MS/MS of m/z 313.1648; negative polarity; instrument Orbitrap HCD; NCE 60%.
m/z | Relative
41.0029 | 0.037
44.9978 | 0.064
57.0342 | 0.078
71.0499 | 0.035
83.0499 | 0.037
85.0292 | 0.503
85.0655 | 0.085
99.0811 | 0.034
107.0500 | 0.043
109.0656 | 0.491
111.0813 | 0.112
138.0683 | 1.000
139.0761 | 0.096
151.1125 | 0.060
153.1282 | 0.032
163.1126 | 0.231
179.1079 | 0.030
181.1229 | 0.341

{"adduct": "[M+HCOO]-", "neutral_mass": "268.1675", "formula": "C15H24O4", "fragments": "138.0683 C8H10O2-, 109.0656 C7H9O-, 85.0292 C4H5O2-", "class": "Lipids and lipid-like molecules > Prenol lipids > Monoterpenoids", "groups": "carboxylic acid, ketone", "name": "Acoric acid", "smiles": "CC(C)C(=O)C1(C(C)CC(=O)O)CCC(C)C(=O)C1", "reported_from": "Solanum lycopersicum"}
